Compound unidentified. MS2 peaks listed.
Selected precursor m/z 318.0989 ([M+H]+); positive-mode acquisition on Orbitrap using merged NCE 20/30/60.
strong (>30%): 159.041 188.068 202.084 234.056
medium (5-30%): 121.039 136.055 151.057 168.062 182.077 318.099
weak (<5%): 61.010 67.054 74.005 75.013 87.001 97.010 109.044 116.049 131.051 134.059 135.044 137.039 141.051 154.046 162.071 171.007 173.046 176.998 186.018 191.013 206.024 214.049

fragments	234.056 C10H11F3NS+; 202.084 C10H11F3N+; 159.041 C8H6F3+
formula	C12H14F3N5S
groups	secondary amine; thioether; benzene ring; trifluoromethyl
smiles	Cn1nnnc1SCCNCc1ccccc1C(F)(F)F
